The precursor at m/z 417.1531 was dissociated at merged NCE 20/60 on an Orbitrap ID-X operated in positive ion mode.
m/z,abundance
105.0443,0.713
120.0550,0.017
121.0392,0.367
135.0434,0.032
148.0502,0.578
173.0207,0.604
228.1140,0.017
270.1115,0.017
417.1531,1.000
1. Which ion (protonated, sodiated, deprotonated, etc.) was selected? [M+H]+
2. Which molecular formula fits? C21H19F3N4O2
3. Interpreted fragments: 173.0207 C8H4F3O+, 148.0502 C7H6N3O+
4. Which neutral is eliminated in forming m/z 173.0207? C13H16N4O
5. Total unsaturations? 13
6. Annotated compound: N-{1-[3-(pyridin-4-yl)-1,2,4-oxadiazol-5-yl]cyclohexyl}-4-(trifluoromethyl)benzamide
7. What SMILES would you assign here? n1c(-c2ccncc2)noc1C1(NC(=O)c2ccc(C(F)(F)F)cc2)CCCCC1
